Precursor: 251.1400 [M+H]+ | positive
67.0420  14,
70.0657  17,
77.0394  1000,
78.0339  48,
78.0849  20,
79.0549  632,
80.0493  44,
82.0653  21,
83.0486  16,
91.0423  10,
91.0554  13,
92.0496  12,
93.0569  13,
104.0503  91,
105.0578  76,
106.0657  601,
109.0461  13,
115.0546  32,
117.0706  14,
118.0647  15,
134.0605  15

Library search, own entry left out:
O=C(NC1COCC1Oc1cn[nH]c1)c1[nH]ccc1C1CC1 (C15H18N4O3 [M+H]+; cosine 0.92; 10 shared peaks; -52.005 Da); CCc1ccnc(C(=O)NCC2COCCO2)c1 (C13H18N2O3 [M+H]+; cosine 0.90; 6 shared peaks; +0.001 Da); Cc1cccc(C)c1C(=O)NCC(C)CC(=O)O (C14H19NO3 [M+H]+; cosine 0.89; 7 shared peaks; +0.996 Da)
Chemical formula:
C13H18N2O3
Interpreted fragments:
106.0657 C7H8N+, 105.0578 C7H7N+, 104.0503 C7H6N+, 80.0493 C5H6N+, 78.0339 C5H4N+, 77.0394 C6H5+
Resolved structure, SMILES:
O=C(NCC1(O)CCOC1)c1[nH]ccc1C1CC1
Instrument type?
Bruker timsTOF Pro 2
Which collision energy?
60 eV
Collision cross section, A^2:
155.4
